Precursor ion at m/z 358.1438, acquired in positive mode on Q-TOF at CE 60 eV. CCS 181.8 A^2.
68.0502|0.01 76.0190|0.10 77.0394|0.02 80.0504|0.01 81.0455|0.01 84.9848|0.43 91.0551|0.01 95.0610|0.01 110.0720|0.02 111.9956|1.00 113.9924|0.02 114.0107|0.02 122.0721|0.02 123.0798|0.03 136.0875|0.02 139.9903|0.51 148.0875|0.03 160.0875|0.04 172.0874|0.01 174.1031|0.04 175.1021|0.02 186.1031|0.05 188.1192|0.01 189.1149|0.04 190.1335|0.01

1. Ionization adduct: [M+H]+
2. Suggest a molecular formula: C18H20ClN5O
3. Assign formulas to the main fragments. 186.1031 C11H12N3+; 174.1031 C10H12N3+; 160.0875 C9H10N3+; 139.9903 C6H3ClNO+; 123.0798 C8H11O+; 111.9956 C5H3ClN+; 76.0190 C5H2N+
4. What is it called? 3-chloro-4-[(3R,4R)-3-cyclopropyl-4-(3-cyclopropyl-1H-1,2,4-triazol-5-yl)pyrrolidine-1-carbonyl]pyridine
5. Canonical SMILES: O=C(c1ccncc1Cl)N1CC(c2nc(C3CC3)n[nH]2)C(C2CC2)C1
